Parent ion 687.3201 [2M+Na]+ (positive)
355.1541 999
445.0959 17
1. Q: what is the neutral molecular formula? C17H21FN4O2
2. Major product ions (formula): 355.1541 C17H21FN4NaO2+
3. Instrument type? Bruker timsTOF Pro 2
4. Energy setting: 20 eV
5. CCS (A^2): 245.2
